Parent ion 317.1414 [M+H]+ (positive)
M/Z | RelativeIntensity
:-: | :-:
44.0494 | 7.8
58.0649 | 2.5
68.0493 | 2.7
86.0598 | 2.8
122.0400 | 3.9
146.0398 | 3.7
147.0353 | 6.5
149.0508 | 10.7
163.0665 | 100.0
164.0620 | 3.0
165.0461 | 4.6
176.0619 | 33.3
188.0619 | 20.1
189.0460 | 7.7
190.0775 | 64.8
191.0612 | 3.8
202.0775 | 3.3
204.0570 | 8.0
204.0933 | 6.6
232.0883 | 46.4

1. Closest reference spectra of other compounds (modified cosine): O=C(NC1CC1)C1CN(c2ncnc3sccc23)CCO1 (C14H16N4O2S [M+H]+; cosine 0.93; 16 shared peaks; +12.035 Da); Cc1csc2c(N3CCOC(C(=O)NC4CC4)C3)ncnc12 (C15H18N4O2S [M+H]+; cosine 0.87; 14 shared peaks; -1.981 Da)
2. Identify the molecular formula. C16H17FN4O2
3. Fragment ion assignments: 232.0883 C12H11FN3O+; 190.0775 C10H9FN3+; 176.0619 C9H7FN3+
4. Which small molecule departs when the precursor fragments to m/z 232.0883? C4H7NO
5. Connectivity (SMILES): C1(C(=O)NC2CC2)CN(c2ncnc3ccc(F)cc23)CCO1
6. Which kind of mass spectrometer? Orbitrap ID-X
7. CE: 60% (normalized)
